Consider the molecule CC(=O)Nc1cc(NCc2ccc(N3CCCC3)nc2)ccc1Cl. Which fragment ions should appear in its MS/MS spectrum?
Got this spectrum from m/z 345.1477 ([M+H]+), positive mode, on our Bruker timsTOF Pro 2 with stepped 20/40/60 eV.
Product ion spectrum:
106.066 -> I=138 [C7H8N+]; 107.063 -> I=55; 118.066 -> I=23 [C8H8N+]; 119.061 -> I=23 [C7H7N2+]; 120.069 -> I=23 [C7H8N2+]; 133.077 -> I=255 [C8H9N2+]; 134.088 -> I=84; 149.108 -> I=60 [C9H13N2+]; 161.108 -> I=999 [C10H13N2+]; 345.148 -> I=488 [C18H22ClN4O+]
